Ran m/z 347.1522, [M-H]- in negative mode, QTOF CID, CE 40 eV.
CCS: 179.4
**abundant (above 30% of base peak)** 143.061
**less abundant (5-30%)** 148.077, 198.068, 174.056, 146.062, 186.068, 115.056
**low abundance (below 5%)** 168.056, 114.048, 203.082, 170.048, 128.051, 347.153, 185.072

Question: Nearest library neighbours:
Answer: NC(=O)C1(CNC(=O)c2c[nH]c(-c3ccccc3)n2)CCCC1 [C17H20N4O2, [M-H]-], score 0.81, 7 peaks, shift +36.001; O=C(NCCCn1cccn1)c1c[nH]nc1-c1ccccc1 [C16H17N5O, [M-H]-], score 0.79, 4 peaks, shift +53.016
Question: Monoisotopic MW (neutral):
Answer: 348.1586
Question: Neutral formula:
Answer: C20H20N4O2
Question: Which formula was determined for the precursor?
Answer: C20H19N4O2-
Question: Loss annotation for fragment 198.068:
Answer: C9H11NO
Question: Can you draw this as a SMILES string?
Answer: c1ccc(-c2n[nH]cc2C(=O)NCCc2cccc(C(=O)NC)c2)cc1
